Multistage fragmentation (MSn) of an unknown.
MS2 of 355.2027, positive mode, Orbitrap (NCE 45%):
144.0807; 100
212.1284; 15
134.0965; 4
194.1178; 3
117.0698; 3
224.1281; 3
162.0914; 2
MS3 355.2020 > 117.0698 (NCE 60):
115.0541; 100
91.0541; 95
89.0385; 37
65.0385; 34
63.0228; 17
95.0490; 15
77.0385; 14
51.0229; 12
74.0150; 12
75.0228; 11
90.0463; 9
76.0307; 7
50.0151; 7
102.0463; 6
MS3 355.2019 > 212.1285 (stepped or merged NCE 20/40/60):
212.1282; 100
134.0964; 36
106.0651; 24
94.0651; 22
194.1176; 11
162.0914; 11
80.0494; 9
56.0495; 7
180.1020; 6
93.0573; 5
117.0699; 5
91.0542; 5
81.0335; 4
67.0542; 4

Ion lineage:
C21H27N2O3+ -(C12H18N2O3)-> C9H9+
C21H27N2O3+ -(C10H9N)-> C11H18NO3+
- Ionized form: [M+H]+
- Molecular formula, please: C21H26N2O3
- Candidate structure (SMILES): COC(=O)C1C(O)CCC2CN3CCc4c([nH]c5ccccc45)C3CC21
- Organisms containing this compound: Catharanthus roseus, Rauvolfia serpentina, Uncaria callophylla, Catharanthus lanceus and 34 more
